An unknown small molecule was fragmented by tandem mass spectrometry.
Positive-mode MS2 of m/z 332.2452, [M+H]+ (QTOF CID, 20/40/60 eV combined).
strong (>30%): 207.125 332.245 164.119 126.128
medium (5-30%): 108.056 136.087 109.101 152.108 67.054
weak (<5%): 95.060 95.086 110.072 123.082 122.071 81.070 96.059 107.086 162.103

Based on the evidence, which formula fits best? C18H29N5O. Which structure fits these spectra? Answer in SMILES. Cn1cc(N2CCCC(NC(=O)N3CC4CCCCC4C3)C2)cn1.
